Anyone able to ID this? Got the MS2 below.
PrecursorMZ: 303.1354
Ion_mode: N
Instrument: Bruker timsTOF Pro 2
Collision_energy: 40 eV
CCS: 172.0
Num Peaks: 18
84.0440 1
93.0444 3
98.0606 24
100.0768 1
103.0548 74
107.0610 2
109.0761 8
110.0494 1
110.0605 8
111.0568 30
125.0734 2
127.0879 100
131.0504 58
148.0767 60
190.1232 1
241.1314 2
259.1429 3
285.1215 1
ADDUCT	[M-H]-
FORMULA	C16H20N2O4
GROUPS	carboxylic acid; amide; lactam; benzene ring; piperazine
SMILES	CC1(C)C(=O)NCCN1C(=O)CCc1ccccc1C(=O)O
